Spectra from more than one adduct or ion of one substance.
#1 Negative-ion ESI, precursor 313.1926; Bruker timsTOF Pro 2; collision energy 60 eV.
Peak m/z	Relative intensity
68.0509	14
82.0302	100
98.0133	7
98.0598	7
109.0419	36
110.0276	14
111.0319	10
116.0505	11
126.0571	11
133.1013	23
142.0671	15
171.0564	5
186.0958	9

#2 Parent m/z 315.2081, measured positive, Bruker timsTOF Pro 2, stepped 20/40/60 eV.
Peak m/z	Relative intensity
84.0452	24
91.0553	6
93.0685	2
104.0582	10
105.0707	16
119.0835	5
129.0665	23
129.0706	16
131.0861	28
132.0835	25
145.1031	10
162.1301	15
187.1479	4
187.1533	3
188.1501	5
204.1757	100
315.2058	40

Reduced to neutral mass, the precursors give 314.1999 from 313.1926 as [M-H]-, 314.2008 from 315.2081 as [M+H]+.
{"formula": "C19H26N2O2", "fragments": "from the [M+H]+ precursor, 204.1757 C14H22N+; 131.0861 C10H11+; 129.0706 C10H9+; 129.0665 C5H9N2O2+; 84.0452 C4H6NO+", "smiles": "CC(C)Cc1ccc(C(NC(=O)C2CCC(=O)N2)C2CC2)cc1"}
